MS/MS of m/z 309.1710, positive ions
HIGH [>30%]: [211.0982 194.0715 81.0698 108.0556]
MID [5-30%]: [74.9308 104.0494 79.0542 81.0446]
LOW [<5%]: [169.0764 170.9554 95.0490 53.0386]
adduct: [M+H]+
neutral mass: 308.1637
formula: C18H20N4O
class: Pyrrolo2,3-dpyrimidines
smiles: OC1CCC(Nc2nc(-c3ccccc3)nc3[nH]ccc23)CC1
name: Derenofylline
instrument: Orbitrap ID-X
collision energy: NCE 60%
